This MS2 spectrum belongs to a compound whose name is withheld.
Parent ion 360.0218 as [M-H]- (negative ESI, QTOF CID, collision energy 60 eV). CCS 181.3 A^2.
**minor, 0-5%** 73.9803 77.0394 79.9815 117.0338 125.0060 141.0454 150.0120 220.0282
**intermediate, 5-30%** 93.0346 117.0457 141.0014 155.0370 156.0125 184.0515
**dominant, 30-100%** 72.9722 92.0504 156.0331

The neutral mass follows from [M-H]- as 360.0218 + 1.0073 = 361.0291 Da.
142 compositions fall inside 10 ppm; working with C16H12ClN3O3S (+0.8 ppm; RDBE 12).
Top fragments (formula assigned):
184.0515 C10H6N3O-, loss of C6H5ClO2S
156.0125 C6H6NO2S-, loss of C10H5ClN2O
141.0014 C6H5O2S-, loss of C10H6ClN3O
125.0060 C6H5OS-, loss of C10H6ClN3O2
79.9815 H2NO2S-, loss of C16H9ClN2O
Substructure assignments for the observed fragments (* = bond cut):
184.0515 *Nc1cnn(-c2ccccc2)c(=O)c1*
156.0125 *NS(=O)(=O)c1ccccc1
141.0014 *S(=O)(=O)c1ccccc1
79.9815 *NS(*)(=O)=O
Confirmed: O=c1c(Cl)c(NS(=O)(=O)c2ccccc2)cnn1-c1ccccc1 (C16H12ClN3O3S).
